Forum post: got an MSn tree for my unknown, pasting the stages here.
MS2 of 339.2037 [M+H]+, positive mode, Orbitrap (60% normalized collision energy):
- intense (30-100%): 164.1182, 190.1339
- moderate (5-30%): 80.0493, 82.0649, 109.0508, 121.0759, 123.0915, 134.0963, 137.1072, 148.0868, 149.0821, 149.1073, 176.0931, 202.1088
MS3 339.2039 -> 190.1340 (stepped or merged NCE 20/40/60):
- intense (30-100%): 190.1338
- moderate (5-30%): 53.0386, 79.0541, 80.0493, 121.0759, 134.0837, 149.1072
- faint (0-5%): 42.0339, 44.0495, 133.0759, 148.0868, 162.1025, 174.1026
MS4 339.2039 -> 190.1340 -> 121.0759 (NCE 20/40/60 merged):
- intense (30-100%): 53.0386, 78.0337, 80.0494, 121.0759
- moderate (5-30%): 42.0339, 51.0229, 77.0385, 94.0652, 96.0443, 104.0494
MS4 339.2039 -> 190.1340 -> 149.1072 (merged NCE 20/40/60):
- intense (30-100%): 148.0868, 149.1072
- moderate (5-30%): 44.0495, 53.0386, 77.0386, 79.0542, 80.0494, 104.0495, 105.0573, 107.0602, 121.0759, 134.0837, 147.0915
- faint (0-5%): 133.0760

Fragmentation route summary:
C17H23N8+ -(C6H7N5)-> C11H16N3+ -(C4H7N)-> C7H9N2+
C17H23N8+ -(C6H7N5)-> C11H16N3+ -(C2H3N)-> C9H13N2+
{"formula": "C17H22N8", "smiles": "n1cnc2nc(C)cc(N3CCN(c4nc(C)nc(C)c4C)CC3)n12"}
